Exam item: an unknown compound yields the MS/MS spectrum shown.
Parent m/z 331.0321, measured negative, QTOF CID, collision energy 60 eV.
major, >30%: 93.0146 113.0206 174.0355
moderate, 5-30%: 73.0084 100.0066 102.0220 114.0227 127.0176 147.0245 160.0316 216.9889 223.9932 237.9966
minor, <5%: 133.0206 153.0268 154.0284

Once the [M-H]- adduct is accounted for, M = 331.0321 + 1.0073 = 332.0394 Da.
111 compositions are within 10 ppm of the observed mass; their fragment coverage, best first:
C11H10F2N4O4S +0.9 ppm, 100%
C10H8F3N6O2P -1.4 ppm, 100%
C11H8ClF3N6O -1.9 ppm, 100%
C16H13ClN2O2S +2.3 ppm, 100%
Fragment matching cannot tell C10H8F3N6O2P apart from C11H10F2N4O4S; the correct formula is C11H10F2N4O4S (+0.9 ppm, RDBE 8).
Peak-by-peak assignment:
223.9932 C8H3FN3O2S-, loss of C3H6FNO2
113.0206 C6H3F2-, loss of C5H6N4O4S
93.0146 C6H2F-, loss of C5H7FN4O4S
73.0084 C6H-, loss of C5H8F2N4O4S
Pretty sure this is COC(=O)Cn1cnc(NS(=O)(=O)c2ccc(F)cc2F)n1 - formula checks out as C11H10F2N4O4S.
